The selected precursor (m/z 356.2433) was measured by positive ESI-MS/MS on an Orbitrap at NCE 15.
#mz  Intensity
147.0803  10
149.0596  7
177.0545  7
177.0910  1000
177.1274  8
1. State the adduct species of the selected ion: [M+NH4]+
2. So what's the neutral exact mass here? 338.2093
3. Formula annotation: C19H30O5
4. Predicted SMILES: C(COCc1cc2c(cc1CCC)OCO2)OCCOCCCC
5. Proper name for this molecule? Piperonyl butoxide
